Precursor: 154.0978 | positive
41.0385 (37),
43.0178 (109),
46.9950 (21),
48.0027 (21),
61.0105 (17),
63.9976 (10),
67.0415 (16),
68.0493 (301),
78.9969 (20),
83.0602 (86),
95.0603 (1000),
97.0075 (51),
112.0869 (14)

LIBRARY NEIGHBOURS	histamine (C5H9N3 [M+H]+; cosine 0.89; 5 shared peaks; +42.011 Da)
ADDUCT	[M+H]+
NEUTRAL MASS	153.0902
CANDIDATE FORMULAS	C7H11N3O (+2.0 ppm)
FORMULA	C7H11N3O
NP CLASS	Alkaloids / Histidine alkaloids
SMILES	c1nc[nH]c1CCNC(C)=O
NAME	N-Acetylhistamine
REPORTED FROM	Spinacia oleracea, Caenorhabditis elegans
INSTRUMENT	Orbitrap ID-X
COLLISION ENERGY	NCE 60%
